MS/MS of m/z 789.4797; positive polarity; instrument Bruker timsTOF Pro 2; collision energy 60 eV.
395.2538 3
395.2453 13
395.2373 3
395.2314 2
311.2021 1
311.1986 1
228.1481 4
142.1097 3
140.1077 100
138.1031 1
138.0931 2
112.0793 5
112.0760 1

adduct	[2M+H]+
neutral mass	394.2369
formula	C23H30N4O2
precursor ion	C46H61N8O4+
fragments	395.2453 C23H31N4O2+, 228.1481 C14H18N3+, 140.1077 C8H14NO+
rdbe	11
smiles	O=C(N1CCc2c(ncn2CCc2ccccc2)C1)C1(N2CCOCC2)CCC1
